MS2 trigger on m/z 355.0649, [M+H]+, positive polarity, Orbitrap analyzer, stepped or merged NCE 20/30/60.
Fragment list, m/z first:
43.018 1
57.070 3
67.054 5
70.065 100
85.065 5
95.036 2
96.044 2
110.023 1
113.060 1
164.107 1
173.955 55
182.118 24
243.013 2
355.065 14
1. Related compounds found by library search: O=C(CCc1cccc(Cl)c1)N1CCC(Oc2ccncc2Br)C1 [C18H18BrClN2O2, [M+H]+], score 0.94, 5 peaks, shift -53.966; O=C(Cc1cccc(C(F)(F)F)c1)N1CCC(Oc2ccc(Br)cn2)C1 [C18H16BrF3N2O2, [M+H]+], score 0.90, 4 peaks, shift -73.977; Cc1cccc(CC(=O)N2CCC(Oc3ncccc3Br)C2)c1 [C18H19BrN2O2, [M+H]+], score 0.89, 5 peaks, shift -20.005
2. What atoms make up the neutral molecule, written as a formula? C15H19BrN2O3
3. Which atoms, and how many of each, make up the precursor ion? C15H20BrN2O3+
4. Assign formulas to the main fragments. 182.118 C10H16NO2+, 173.955 C5H5BrNO+, 85.065 C5H9O+, 70.065 C4H8N+, 67.054 C5H7+, 57.070 C4H9+
5. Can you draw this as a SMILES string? O=C(C1CCOCC1)N1CCC(Oc2ccncc2Br)C1
